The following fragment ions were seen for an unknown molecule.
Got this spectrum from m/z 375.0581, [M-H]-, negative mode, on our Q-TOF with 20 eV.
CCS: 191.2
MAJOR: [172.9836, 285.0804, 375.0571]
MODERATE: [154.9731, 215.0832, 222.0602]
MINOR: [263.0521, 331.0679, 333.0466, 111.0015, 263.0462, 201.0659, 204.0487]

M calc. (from [M-H]-): 375.0581 + 1.0073 = 376.0654 Da
Taking C18H17ClN2O3S from the 176 candidates at 10 ppm (+1.4 ppm error, RDBE 11).
Going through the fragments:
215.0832 C12H11N2O2-, loss of C6H5ClOS
172.9836 C7H6ClOS-, loss of C11H10N2O2
154.9731 C7H4ClS-, loss of C11H12N2O3
Matched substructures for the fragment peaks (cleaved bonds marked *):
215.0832 *CC(=O)Nc1ccc2c(c1)CCN2C(C)=O
172.9836 *CS(=O)c1ccc(Cl)cc1
Correct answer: CC(=O)N1CCc2cc(NC(=O)CS(=O)c3ccc(Cl)cc3)ccc21 with formula C18H17ClN2O3S
No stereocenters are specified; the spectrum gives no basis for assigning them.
